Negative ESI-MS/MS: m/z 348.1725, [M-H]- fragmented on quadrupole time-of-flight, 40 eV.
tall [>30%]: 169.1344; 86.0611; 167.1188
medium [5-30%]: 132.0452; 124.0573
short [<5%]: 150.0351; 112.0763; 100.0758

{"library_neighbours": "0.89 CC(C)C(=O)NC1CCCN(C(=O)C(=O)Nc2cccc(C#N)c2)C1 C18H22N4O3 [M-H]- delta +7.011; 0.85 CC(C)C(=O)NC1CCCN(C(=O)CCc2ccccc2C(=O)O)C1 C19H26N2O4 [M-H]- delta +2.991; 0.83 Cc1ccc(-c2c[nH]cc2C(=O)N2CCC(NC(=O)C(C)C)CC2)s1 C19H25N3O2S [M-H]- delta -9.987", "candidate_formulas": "C18H24FN3O3 (-1.1 ppm), C16H24ClN7 (+4.6 ppm), C19H22F3N3 (+9.1 ppm); 39 CHNOPSFCl formulas within 10 ppm", "formula": "C18H24FN3O3", "fragments": "169.1344 C9H17N2O-; 167.1188 C9H15N2O-; 86.0611 C4H8NO-", "rdbe": "8", "groups": "amide, benzene ring, piperidine, aryl fluoride", "smiles": "Cc1ccc(F)c(NC(=O)C(=O)N2CCCC(NC(=O)C(C)C)C2)c1", "name": "N-(1-{[(2-fluoro-5-methylphenyl)carbamoyl]carbonyl}piperidin-3-yl)-2-methylpropanamide"}
